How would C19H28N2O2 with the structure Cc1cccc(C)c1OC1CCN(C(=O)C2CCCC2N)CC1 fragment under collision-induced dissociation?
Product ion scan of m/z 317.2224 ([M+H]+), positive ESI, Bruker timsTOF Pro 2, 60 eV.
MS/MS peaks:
65.0388:7 [C5H5+] 67.0542:49 [C5H7+]
68.0492:3 [C4H6N+] 69.0701:11 [C5H9+]
70.0657:8 [C4H8N+] 77.0387:5 [C6H5+]
79.0540:4 [C6H7+] 82.0652:7 [C5H8N+]
84.0808:100 [C5H10N+] 94.0652:9 [C6H8N+]
95.0494:18 [C6H7O+] 103.0550:2 [C8H7+]
105.0705:10 [C8H9+] 112.0757:7 [C6H10NO+]
123.0813:2 [C8H11O+] 152.1088:3 [C9H14NO+]
CCS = 183.8
